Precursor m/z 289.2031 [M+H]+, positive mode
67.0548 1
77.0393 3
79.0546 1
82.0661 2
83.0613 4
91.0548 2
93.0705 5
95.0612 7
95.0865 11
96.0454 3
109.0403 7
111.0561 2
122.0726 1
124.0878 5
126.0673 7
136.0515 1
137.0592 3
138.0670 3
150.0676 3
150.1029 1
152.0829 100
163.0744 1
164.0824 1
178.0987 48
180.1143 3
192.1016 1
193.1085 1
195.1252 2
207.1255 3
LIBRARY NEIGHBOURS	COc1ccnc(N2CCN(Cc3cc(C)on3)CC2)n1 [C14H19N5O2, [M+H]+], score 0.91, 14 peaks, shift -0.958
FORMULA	C16H24N4O
FRAGMENTS	178.0987 C9H12N3O+, 152.0829 C7H10N3O+, 109.0403 C5H5N2O+, 95.0865 C7H11+, 95.0612 C5H7N2+
SMILES	C=CC1(CN2CCN(c3nccc(OC)n3)CC2)CCC1
NAME	2-{4-[(1-ethenylcyclobutyl)methyl]piperazin-1-yl}-4-methoxypyrimidine
INSTRUMENT	Bruker timsTOF Pro 2
COLLISION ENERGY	40 eV
CCS	172.2
